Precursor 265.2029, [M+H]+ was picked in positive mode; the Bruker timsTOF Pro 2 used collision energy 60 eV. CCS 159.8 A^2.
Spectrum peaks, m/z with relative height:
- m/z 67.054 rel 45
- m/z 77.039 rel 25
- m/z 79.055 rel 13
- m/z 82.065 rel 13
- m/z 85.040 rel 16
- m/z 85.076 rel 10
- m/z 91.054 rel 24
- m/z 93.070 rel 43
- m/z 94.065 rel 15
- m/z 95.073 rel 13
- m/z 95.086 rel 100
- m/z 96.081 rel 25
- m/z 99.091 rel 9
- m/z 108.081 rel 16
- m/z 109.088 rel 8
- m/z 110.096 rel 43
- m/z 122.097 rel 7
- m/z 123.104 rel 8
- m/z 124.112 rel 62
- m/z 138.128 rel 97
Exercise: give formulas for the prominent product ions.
138.128 C9H16N+; 124.112 C8H14N+; 110.096 C7H12N+; 95.086 C7H11+; 67.054 C5H7+
Composition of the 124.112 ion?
C8H14N+
Neutral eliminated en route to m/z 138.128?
C5H9N3O
What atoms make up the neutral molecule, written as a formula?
C14H24N4O
Groups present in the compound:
tertiary amine; piperazine
Which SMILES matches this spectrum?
o1c(C)nnc1CN1CCN(C)CC12CCCCC2
